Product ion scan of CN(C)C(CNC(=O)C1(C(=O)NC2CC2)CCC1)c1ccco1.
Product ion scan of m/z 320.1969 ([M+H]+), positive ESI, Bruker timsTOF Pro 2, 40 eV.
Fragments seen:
{81.034, 9}
{82.066, 8}
{108.045, 6}
{110.025, 10}
{110.060, 26}
{136.040, 14}
{138.055, 100}
{138.092, 11}
{157.053, 5}
{160.076, 5}
{162.056, 9}
{162.092, 11}
{172.076, 16}
{190.051, 6}
{190.087, 28}
{218.082, 8}
